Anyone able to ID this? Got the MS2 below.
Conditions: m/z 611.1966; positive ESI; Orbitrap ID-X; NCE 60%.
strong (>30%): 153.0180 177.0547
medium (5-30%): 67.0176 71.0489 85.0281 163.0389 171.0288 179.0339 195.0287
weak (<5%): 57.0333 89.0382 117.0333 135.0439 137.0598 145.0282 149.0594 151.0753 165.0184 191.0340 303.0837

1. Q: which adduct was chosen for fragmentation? [M+H]+
2. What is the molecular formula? C28H34O15
3. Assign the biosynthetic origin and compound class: Shikimates and Phenylpropanoids > Flavonoids
4. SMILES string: COc1ccc(C2CC(=O)c3c(O)cc(OC4OC(COC5OC(C)C(O)C(O)C5O)C(O)C(O)C4O)cc3O2)cc1O
5. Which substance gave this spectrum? hesperidin
6. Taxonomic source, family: Rutaceae
